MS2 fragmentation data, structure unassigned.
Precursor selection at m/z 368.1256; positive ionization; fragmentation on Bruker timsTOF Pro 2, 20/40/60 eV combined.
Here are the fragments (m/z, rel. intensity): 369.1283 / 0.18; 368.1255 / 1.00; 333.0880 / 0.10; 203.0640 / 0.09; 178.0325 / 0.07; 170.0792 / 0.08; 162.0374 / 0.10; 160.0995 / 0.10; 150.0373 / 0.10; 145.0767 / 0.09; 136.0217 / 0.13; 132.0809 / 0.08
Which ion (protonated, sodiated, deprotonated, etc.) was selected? [M+H]+. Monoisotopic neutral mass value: 367.1177. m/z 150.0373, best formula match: C8H8NS+. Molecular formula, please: C14H20F3N3O3S. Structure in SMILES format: NS(=O)(=O)c1ccccc1N1CCN(CC(O)CC(F)(F)F)CC1.
